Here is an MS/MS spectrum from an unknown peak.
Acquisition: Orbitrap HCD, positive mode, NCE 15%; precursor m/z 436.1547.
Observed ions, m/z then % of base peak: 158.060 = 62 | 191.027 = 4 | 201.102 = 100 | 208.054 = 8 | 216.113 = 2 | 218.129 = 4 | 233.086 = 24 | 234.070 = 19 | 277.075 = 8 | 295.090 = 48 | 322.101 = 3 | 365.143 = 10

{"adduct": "[M+H]+", "neutral_mass": "435.1477", "precursor_ion": "C21H22N7O2S+", "fragments": "218.129 C12H16N3O+; 201.102 C12H13N2O+; 158.060 C10H8NO+", "formula": "C21H21N7O2S", "rdbe": "15", "groups": "amide; benzene ring; indole; thiophene", "smiles": "Cn1c(C(=O)NCCNC(=O)c2c(-n3cnnn3)sc3c2CCC3)cc2ccccc21"}
